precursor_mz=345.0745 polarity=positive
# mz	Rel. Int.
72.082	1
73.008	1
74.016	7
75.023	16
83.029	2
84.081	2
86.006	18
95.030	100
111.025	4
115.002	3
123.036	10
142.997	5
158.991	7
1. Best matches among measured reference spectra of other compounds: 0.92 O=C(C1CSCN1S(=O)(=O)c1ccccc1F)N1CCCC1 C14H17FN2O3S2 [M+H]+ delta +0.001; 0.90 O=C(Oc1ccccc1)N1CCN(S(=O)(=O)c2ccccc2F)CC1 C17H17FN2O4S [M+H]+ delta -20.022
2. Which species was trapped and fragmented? [M+H]+
3. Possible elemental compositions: C14H17FN2O3S2 (+2.2 ppm), C15H5FN10 (-3.0 ppm), C16H16Cl2F2N2 (+4.0 ppm), C17H13F5S (+4.1 ppm), C10H17FN2O8S (-5.1 ppm); 114 CHNOPSFCl formulas within 10 ppm
4. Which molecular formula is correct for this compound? C14H17FN2O3S2
5. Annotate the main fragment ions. 158.991 C6H4FO2S+; 142.997 C6H4FOS+; 95.030 C6H4F+; 86.006 C3H4NS+; 75.023 C6H3+
6. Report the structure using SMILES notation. CN(C(=O)C1CSCN1S(=O)(=O)c1ccccc1F)C1CC1
7. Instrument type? Bruker timsTOF Pro 2
8. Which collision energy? 60 eV
9. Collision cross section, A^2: 167.0
